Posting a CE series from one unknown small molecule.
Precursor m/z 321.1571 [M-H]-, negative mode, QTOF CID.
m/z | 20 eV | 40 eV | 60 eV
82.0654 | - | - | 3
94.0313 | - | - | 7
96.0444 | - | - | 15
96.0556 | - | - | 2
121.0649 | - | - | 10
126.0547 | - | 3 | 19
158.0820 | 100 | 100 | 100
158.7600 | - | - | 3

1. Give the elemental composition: C15H22N4O4
2. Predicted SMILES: Cn1cc(NC(=O)N2CCC(COC)(C(=O)O)C2)c(C2CC2)n1
